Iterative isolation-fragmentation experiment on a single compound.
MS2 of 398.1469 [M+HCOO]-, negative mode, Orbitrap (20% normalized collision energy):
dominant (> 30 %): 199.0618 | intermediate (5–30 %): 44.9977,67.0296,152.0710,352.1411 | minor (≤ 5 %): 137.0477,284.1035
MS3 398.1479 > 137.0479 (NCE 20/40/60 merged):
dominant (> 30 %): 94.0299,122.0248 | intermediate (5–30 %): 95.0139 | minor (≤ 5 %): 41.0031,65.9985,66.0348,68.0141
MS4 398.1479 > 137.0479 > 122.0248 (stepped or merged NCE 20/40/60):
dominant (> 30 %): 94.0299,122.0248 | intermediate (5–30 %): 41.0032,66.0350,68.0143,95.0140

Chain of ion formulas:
C19H20N5O5- -(C12H13N4O3)-> C7H7NO2- -(CH3)-> C6H4NO2-
Formula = C18H19N5O3
Smiles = COc1ccc(OC)c(NC(=O)NCc2cccnc2-n2ccnc2)c1
